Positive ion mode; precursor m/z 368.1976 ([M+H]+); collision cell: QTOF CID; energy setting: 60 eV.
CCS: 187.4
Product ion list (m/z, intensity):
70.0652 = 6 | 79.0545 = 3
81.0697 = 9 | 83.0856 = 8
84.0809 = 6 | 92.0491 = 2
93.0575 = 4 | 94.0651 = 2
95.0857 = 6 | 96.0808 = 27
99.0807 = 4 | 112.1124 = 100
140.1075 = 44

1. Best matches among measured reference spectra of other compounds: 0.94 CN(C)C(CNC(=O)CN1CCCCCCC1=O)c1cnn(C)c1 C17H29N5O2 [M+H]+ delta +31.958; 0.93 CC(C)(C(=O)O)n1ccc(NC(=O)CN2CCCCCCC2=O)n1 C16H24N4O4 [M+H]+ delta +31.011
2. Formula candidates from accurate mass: C15H31Cl2N5O (-0.7 ppm), C13H27ClFN7O2 (+1.2 ppm), C21H25N3O3 (+2.0 ppm), C19H27F2N3S (+2.6 ppm), C16H25F4N3O2 (+5.5 ppm); 49 CHNOPSFCl formulas within 10 ppm
3. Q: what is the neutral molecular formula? C21H25N3O3
4. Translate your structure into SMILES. O=C(CN1CCCCCCC1=O)Nc1cccc(OCc2ccccn2)c1
